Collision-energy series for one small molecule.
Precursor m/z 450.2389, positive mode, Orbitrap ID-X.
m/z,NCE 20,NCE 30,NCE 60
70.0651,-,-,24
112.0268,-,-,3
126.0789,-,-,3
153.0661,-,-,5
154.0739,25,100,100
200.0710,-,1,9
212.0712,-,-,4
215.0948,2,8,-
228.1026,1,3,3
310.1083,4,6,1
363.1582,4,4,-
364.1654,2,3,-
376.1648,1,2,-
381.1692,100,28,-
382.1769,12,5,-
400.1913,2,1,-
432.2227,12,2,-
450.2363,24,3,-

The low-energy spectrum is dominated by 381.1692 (C21H23N3O4+), the high-energy spectrum by 154.0739 (C7H10N2O2+).
Adduct: [M+H]+
Fragments: 382.1769 C21H24N3O4+; 381.1692 C21H23N3O4+; 154.0739 C7H10N2O2+; 70.0651 C4H8N+
Formula: C26H31N3O4
Class: Benzopyrans / 1-benzopyrans
Smiles: C=CC(C)(C)C1(CC2NC(=O)C3CCCN3C2=O)C(=O)Nc2cc3c(cc21)C=CC(C)(C)O3
Name: Asperversiamide H
Reported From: Aspergillus versicolor
